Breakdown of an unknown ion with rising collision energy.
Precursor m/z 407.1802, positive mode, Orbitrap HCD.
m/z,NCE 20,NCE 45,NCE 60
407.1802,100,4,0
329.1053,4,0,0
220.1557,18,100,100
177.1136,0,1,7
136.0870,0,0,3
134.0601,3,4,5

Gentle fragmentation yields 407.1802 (C19H22F3N6O+) as the main ion, while stronger fragmentation makes 220.1557 (C11H18N5+) the main ion.
1. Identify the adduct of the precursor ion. [M+H]+
2. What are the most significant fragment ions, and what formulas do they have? 220.1557 C11H18N5+
3. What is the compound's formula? C19H21F3N6O
4. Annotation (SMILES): CC1CN=C2C=C(N3CCN(C(=O)Nc4ccc(C(F)(F)F)cc4)CC3)N=CN21
5. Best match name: 4-{3-METHYL-2H,3H-IMIDAZO[1,2-C]PYRIMIDIN-7-YL}-N-[4-(TRIFLUOROMETHYL)PHENYL]PIPERAZINE-1-CARBOXAMIDE
